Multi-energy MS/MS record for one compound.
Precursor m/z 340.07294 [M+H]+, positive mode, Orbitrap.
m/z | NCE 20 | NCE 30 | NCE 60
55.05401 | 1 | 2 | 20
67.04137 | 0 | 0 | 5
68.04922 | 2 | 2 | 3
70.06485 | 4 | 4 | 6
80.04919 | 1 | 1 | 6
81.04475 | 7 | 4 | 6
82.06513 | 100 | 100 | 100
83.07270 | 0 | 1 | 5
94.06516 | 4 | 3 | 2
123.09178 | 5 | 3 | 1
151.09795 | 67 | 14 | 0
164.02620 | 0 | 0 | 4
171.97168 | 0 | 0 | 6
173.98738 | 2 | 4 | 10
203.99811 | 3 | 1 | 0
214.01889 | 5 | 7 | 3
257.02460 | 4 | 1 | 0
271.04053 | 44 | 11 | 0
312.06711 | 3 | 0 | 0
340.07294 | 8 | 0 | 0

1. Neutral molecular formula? C14H15Cl2N5O
2. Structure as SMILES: O=C(CN1CCC(n2ccnn2)C1)Nc1ccc(Cl)cc1Cl
